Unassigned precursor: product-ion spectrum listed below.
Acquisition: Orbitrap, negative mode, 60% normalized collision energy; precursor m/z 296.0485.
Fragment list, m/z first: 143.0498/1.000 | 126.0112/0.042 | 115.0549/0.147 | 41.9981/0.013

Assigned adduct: [M-H]-. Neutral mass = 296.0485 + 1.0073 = 297.0558 Da.
Accurate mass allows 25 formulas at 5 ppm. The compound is C17H12ClNO2 (+0.4 ppm, 12 rings plus double bonds).
Taking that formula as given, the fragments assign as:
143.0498 C10H7O-, loss of C7H4ClNO
126.0112 C6H5ClN-, loss of C11H6O2
115.0549 C9H7-, loss of C8H4ClNO2
Fragments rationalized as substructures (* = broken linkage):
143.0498 *c1cc2ccccc2cc1O
126.0112 *Nc1ccc(Cl)cc1
Structure: O=C(Nc1ccc(Cl)cc1)c1cc2ccccc2cc1O (C17H12ClNO2).
